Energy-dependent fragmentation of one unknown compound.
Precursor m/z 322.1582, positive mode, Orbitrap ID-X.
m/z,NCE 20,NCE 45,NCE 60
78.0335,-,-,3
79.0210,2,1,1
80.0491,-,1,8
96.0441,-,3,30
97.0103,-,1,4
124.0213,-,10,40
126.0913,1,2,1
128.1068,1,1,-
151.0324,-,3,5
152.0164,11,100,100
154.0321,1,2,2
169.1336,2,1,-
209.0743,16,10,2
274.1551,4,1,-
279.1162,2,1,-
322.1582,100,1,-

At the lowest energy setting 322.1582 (C16H24N3O2S+) is the base peak; at the highest, 152.0164 (C7H6NOS+) is.
Determine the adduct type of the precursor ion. [M+H]+
Which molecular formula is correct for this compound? C16H23N3O2S
SMILES: CSc1ncccc1C(=O)N1CCCN(C2CCOC2)CC1
Name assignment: 1-[2-(methylsulfanyl)pyridine-3-carbonyl]-4-(oxolan-3-yl)-1,4-diazepane
